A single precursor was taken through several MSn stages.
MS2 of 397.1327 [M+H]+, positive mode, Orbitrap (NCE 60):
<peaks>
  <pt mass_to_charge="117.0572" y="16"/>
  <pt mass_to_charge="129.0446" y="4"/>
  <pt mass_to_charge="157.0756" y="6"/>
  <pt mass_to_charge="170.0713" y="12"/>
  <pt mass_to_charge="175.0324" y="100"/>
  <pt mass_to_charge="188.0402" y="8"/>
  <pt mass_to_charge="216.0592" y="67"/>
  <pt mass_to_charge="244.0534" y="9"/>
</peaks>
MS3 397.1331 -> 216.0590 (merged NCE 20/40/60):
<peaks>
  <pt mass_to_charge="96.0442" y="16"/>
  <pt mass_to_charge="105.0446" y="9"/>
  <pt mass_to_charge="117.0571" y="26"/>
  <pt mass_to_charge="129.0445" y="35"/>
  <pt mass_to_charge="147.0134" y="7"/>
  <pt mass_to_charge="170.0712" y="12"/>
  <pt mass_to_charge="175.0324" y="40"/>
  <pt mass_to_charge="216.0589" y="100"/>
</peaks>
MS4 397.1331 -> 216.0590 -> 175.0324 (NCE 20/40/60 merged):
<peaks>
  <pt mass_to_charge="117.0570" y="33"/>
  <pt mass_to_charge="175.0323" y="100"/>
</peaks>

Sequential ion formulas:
C20H21N4O3S+ -(C9H11NO3)-> C11H10N3S+ -(C2H3N)-> C9H7N2S+
Q: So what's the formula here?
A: C20H20N4O3S
Q: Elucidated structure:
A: COc1ccc(NC(=O)CSc2cc(-c3ccccn3)nc(C)n2)cc1OC
